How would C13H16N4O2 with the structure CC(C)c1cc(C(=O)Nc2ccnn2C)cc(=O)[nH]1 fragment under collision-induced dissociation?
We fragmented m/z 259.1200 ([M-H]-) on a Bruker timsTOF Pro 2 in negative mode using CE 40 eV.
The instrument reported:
92.051/2
108.082/100
121.053/6
136.077/70
243.089/19
259.120/10
Collision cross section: 166.2
